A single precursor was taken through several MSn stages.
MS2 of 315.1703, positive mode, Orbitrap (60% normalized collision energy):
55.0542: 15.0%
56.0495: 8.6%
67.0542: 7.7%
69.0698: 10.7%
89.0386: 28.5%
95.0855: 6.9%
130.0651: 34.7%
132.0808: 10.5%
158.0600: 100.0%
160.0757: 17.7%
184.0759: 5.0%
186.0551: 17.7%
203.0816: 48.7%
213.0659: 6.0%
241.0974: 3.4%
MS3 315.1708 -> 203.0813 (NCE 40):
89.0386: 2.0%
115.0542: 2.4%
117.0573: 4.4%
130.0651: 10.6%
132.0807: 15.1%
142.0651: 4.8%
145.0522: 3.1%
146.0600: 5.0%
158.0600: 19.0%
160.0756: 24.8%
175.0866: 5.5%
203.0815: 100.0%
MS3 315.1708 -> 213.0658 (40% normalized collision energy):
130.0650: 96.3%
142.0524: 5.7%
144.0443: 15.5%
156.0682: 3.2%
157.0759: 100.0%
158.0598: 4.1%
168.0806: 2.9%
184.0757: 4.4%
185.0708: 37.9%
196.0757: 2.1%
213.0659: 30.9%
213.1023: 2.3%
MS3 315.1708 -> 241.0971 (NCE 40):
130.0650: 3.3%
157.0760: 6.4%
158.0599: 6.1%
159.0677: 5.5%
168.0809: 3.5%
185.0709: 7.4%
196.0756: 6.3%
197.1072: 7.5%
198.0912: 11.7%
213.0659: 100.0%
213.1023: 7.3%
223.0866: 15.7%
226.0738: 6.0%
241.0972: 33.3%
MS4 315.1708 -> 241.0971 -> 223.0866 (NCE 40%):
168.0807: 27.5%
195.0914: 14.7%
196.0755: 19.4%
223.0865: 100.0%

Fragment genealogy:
C18H23N2O3+ -(C7H12O)-> C11H11N2O2+
C18H23N2O3+ -(C6H14O)-> C12H9N2O2+
C18H23N2O3+ -(C4H10O)-> C14H13N2O2+ -(H2O)-> C14H11N2O+
Q: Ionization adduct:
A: [M+H]+
Q: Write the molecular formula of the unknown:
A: C18H22N2O3
Q: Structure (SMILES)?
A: Cn1c(=O)cc(C(=O)NC2CCOC(C)(C)C2)c2ccccc21
